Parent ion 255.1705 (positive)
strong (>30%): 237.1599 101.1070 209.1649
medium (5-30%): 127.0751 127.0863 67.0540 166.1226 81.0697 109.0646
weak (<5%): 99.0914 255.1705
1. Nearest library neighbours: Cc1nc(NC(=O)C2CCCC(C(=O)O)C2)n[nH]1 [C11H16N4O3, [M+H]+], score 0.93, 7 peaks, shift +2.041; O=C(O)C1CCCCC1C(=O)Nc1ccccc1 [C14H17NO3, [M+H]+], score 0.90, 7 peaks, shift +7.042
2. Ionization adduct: [M+H]+
3. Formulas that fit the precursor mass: C13H22N2O3 (+0.7 ppm), C10H23FN2O4 (-3.8 ppm), C7H23N6O2P (+4.8 ppm); 5 CHNOPSFCl formulas within 5 ppm
4. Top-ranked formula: C13H22N2O3
5. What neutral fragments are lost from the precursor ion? H2O (water) to 237.1599; CH2O2 (formic acid (or H2O + CO)) to 209.1649
6. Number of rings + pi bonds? 4
7. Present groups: carboxylic acid, amide, tertiary amine, piperazine
8. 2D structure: C1(CC(=O)N2CCN(C)CC2)(C(=O)O)CCCC1
9. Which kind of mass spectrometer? Orbitrap ID-X
10. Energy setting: 30% (normalized)
